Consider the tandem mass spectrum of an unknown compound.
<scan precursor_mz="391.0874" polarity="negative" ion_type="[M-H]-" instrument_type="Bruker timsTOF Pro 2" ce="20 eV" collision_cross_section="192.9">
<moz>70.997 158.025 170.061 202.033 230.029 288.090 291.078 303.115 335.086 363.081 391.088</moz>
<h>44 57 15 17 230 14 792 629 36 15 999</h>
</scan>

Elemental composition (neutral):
C20H16N4O3S
Which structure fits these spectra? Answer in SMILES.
Cc1cccc(NC(=O)c2oc3ccccc3c2NC(=O)c2snnc2C)c1
